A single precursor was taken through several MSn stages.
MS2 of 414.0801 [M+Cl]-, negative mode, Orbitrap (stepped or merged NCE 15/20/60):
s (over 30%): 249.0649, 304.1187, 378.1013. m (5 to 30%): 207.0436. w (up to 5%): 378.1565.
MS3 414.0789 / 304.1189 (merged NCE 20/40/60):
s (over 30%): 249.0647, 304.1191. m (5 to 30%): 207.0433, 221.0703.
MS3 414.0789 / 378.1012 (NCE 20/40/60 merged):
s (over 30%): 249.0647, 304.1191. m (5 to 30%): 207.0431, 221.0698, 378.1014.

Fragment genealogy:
C19H17ClN5O2S-, minus ClH gives C19H16N5O2S-
{"formula": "C19H17N5O2S", "smiles": "N#Cc1c(N)nc(SCC(N)=O)c(C#N)c1-c1ccc(OCC2CC2)cc1", "name": "BAY 60-6583"}
